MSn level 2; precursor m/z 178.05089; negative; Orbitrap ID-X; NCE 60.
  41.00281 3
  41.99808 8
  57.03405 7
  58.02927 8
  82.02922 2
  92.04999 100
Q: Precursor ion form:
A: [M-H]-
Q: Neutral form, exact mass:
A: 179.0582
Q: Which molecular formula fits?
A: C9H9NO3
Q: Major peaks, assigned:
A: 92.04999 C6H6N-; 58.02927 C2H4NO-; 41.99808 CNO-; 41.00281 C2HO-
Q: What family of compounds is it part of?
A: Benzenoids / Benzene and substituted derivatives
Q: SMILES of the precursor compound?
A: CC(=O)Nc1ccc(C(=O)O)cc1
Q: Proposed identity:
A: 4-Acetamidobenzoic acid
Q: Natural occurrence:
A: Baeospora myosura
